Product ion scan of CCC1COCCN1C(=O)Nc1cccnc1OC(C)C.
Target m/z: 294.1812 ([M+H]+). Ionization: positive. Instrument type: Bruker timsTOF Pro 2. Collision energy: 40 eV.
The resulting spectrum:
70.0296   5 C3H4NO+; 81.0455   4 C4H5N2+; 88.0402   3 C3H6NO2+; 91.0296   4 C5H3N2+; 109.0402   9 C5H5N2O+; 116.1076   28 C6H14NO+; 119.0246   12 C6H3N2O+; 137.0352   100 C6H5N2O2+
Collision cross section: 172.5
